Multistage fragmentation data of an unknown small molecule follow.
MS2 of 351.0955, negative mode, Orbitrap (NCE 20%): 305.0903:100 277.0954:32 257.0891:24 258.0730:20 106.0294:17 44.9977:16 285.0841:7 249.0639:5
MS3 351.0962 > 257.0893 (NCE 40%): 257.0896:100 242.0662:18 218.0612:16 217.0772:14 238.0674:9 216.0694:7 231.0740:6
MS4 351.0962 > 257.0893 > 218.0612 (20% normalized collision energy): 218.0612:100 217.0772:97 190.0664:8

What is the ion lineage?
C17H14F3N2O3- -(C2H3FO3)-> C15H11F2N2-
1. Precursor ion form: [M+HCOO]-
2. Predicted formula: C16H13F3N2O
3. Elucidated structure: N#CC1(CC(=O)NCC#Cc2ccc(C(F)(F)F)cc2)CC1
